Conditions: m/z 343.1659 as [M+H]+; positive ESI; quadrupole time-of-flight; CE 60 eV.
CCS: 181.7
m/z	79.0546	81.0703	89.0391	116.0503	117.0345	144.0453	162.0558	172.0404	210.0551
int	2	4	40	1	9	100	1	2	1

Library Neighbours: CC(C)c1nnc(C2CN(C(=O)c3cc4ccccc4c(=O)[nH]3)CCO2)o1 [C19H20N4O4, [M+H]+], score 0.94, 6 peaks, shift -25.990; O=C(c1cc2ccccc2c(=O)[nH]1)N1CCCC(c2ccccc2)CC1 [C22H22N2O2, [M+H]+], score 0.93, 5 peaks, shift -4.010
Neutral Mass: 342.1580
Candidate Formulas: C19H28ClFS (+0.6 ppm), C19H22N2O4 (+1.9 ppm), C17H27FN2S2 (-3.9 ppm), C14H23ClN6O2 (+4.4 ppm), C9H21ClF2N10 (-6.1 ppm); 56 CHNOPSFCl formulas within 10 ppm
Formula: C19H22N2O4
Fragments: 144.0453 C9H6NO+, 89.0391 C7H5+, 81.0703 C6H9+
Groups: ester, amide, benzene ring, pyridine
Smiles: CCOC(=O)C1(NC(=O)c2cc3ccccc3c(=O)[nH]2)CCCCC1
